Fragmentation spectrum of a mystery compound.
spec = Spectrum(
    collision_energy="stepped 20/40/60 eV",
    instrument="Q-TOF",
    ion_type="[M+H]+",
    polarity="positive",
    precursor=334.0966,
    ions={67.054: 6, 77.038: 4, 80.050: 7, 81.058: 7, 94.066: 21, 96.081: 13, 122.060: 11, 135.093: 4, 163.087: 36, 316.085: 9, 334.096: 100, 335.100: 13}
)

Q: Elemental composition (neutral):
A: C16H16ClN3O3
Q: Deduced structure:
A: Cc1ncc(C(=O)Nc2ccc(Cl)c(C(=O)O)c2)c(C(C)C)n1
Q: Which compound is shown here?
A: 2-chloro-5-[2-methyl-4-(propan-2-yl)pyrimidine-5-amido]benzoic acid
